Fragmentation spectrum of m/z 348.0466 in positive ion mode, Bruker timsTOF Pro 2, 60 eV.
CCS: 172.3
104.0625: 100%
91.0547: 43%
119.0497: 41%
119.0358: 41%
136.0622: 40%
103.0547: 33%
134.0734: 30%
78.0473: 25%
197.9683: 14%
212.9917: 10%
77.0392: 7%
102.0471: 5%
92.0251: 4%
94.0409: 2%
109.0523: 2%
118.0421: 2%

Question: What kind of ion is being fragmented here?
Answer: [M+H]+
Question: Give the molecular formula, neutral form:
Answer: C14H14BrN5O
Question: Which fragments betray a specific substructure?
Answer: 136.0622 = protonated adenine; 91.0547 = benzyl/tropylium; 77.0392 = phenyl
Question: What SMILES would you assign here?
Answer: COc1cc(Br)ccc1C(C)Nc1ncnc2nc[nH]c12
Question: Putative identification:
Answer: N-[1-(4-bromo-2-methoxyphenyl)ethyl]-7H-purin-6-amine
